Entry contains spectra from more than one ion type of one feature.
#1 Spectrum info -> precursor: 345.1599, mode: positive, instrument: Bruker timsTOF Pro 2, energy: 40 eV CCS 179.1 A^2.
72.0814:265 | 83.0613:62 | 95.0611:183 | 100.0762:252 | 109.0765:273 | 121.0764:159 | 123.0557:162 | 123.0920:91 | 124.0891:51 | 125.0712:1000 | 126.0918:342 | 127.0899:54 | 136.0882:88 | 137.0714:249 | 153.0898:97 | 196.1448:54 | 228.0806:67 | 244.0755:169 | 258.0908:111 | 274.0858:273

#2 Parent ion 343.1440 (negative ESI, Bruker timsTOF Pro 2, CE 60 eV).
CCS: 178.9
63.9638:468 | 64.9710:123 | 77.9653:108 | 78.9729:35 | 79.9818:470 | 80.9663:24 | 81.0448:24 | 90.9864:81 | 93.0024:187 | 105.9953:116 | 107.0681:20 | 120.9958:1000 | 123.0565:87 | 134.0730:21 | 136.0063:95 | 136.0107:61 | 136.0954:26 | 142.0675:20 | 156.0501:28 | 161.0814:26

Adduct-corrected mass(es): 344.1526 from 345.1599 as [M+H]+, 344.1513 from 343.1440 as [M-H]-.
Q: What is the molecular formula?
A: C14H24N4O4S
Q: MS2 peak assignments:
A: from the [M+H]+ precursor, 274.0858 C10H16N3O4S+, 126.0918 C7H12NO+, 125.0712 C6H9N2O+, 109.0765 C6H9N2+, 72.0814 C4H10N+
Q: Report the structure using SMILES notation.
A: CCN1CCOC(CNS(=O)(=O)C2COC2)C1c1ccnn1C
